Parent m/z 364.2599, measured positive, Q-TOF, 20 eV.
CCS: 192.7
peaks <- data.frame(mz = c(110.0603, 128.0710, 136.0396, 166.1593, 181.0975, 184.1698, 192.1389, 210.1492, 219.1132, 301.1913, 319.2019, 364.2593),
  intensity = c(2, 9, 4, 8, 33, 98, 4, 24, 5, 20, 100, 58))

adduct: [M+H]+
formula: C20H33N3O3
fragments: 319.2019 C18H27N2O3+, 184.1698 C11H22NO+, 181.0975 C9H13N2O2+
rdbe: 6
smiles: CN(C)C(CNC(=O)N1CCCCC1C1CCCCC1O)c1ccco1
